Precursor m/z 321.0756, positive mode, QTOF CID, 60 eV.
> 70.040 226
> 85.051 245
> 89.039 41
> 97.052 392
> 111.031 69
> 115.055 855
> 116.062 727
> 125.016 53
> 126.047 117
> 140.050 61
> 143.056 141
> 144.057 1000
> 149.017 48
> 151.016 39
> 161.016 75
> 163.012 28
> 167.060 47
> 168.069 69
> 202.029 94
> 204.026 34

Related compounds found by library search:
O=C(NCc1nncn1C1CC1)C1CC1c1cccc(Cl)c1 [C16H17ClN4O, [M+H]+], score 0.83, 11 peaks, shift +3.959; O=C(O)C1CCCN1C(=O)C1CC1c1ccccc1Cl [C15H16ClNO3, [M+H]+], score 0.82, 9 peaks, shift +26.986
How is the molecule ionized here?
[M+H]+
Empirical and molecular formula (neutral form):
C14H13ClN4O3
Q: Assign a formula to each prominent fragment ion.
116.062 C9H8+; 115.055 C9H7+; 97.052 C3H5N4+; 85.051 C2H5N4+; 70.040 C2H4N3+
Peaks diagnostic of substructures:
125.016 = chlorobenzyl
Proposed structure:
O=C(O)Cn1cnc(NC(=O)C2CC2c2ccccc2Cl)n1
